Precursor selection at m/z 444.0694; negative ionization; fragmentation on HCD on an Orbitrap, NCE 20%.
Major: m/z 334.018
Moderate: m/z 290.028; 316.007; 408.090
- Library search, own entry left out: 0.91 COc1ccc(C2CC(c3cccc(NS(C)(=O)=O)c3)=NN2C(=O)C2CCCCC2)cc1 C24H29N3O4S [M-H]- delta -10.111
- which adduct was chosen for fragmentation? [M+Cl]-
- Based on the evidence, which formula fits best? C18H24BrN3O3
- Looking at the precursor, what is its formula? C18H24BrClN3O3-
- Structural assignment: CC(C)(C)OC(=O)N1C2CCC(C2)C1C(=O)Nc1ccc(Br)cc1N
